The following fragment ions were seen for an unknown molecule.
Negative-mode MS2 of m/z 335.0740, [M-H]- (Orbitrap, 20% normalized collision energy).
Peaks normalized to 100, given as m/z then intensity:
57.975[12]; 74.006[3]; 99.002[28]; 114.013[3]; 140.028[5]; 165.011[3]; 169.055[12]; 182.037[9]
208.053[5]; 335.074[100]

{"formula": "C15H17ClN4OS", "smiles": "Cc1nnc(N2CC(NC(=O)CCc3cccc(Cl)c3)C2)s1"}
